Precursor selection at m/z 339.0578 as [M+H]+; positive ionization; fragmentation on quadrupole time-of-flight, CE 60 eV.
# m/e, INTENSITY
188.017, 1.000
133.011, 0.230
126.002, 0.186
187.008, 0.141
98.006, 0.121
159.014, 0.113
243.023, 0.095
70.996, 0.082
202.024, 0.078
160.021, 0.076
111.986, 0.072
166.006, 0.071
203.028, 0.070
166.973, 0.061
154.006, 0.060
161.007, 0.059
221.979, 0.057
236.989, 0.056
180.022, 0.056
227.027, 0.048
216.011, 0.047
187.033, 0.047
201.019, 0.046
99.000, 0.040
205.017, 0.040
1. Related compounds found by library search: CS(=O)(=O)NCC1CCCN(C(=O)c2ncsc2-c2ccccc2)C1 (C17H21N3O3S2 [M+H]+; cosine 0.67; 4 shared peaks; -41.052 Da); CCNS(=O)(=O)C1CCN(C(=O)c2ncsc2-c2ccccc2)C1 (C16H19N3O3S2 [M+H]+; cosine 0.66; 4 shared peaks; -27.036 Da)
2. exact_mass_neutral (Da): 338.0492
3. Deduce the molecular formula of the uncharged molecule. C15H15ClN2O3S
4. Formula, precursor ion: C15H16ClN2O3S+
5. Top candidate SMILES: COCc1ncsc1C(=O)N1CC(C)Oc2c(Cl)cccc21
6. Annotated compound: 8-chloro-4-[4-(methoxymethyl)-1,3-thiazole-5-carbonyl]-2-methyl-3,4-dihydro-2H-1,4-benzoxazine
